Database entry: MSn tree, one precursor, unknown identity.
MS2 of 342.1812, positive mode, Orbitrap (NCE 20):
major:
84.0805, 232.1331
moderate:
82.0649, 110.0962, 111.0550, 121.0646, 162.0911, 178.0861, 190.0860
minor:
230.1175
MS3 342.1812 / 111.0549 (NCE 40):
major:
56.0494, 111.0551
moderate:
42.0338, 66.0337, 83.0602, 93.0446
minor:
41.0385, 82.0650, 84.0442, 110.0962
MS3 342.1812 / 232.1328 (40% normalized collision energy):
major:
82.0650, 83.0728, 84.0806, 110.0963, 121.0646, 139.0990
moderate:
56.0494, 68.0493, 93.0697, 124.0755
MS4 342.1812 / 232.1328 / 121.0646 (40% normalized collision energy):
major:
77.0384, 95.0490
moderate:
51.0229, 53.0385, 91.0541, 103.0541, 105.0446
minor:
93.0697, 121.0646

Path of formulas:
C19H24N3O3+, minus C14H17NO2 gives C5H7N2O+
C19H24N3O3+, minus C5H6N2O gives C14H18NO2+, minus C6H9NO gives C8H9O+
- Adduct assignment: [M+H]+
- Provide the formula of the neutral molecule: C19H23N3O3
- 2D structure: Cc1cnc(OC2CCN(C(=O)C(C)Oc3ccccc3)CC2)nc1
